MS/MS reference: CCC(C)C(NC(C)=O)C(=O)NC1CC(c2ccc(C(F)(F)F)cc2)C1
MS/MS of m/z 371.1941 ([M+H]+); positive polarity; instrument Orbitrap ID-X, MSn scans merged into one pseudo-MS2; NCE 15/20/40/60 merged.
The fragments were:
ProductMz: 86.0963 199.0729 159.0416 128.1069 179.0668 156.1018 164.0433 109.0448 69.0698 216.0996 44.0495 159.0604
rel_int: 1.00 0.84 0.49 0.49 0.41 0.29 0.28 0.26 0.19 0.17 0.15 0.14
label: [C5H12N+] [C11H10F3+] [C8H6F3+] [C7H14NO+] [C11H9F2+] [C8H14NO2+] [C10H6F2+] [C7H6F+] [C5H9+] [C11H13F3N+] [C2H6N+] [C11H8F+]
